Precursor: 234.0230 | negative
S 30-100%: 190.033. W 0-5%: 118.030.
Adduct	[M-H]-
Neutral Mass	235.0303
Formula	C11H9NO3S
Precursor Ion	C11H8NO3S-
Fragments	190.033 C10H8NOS-
Neutral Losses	CO2 (carbon dioxide) to 190.033
Smiles	O=C(O)Cc1csc(-c2ccc(O)cc2)n1
Instrument	Orbitrap ID-X
Collision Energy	NCE 15%
